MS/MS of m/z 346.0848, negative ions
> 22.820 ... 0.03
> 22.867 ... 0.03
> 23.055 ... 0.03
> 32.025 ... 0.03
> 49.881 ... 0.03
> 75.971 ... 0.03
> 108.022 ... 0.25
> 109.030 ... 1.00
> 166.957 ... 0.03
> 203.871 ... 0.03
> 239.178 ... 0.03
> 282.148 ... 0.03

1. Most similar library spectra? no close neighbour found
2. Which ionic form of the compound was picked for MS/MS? [M-H]-
3. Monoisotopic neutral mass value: 347.0924
4. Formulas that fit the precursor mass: C16H20ClF2NOS (-0.4 ppm), C18H18ClNO4 (-1.0 ppm), C9H22N3O7PS (+1.4 ppm), C11H17N5O6S (+6.1 ppm), C9H23ClN5O3PS (-7.8 ppm); 89 CHNOPSFCl formulas within 10 ppm
5. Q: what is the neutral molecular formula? C18H18ClNO4
6. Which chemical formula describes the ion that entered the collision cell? C18H17ClNO4-
7. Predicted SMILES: CN(CC1COc2ccccc2O1)C(C(=O)O)c1cccc(Cl)c1
8. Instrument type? Bruker timsTOF Pro 2
9. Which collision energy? 40 eV
10. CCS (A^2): 268.9
